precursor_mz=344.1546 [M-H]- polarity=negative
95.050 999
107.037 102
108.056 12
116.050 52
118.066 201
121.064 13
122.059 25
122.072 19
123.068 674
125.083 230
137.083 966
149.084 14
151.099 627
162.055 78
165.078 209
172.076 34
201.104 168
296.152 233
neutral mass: 345.1623
candidate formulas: C17H23N5OS (-1.3 ppm), C22H20FN3 (-6.5 ppm), C16H28ClN3OS (-6.6 ppm); 48 CHNOPSFCl formulas within 10 ppm
formula: C17H23N5OS
groups: amide; tertiary amine; thioether; benzene ring
smiles: CSCCc1ccccc1NC(=O)C1Cn2c(C)nnc2CN1C
instrument: Bruker timsTOF Pro 2
collision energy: 40 eV
ccs: 183.7
